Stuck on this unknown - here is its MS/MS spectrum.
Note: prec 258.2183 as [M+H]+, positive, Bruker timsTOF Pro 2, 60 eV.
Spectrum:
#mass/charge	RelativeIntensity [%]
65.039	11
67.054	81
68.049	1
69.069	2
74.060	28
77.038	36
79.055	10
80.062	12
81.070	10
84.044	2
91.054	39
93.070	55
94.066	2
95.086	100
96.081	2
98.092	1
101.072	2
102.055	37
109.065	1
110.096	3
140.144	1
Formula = C13H27N3O2
Groups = alcohol, tertiary amine, urea
Smiles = CN(C)CC1(CNC(=O)N(C)CCO)CCCC1
Name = 1-({1-[(dimethylamino)methyl]cyclopentyl}methyl)-3-(2-hydroxyethyl)-3-methylurea
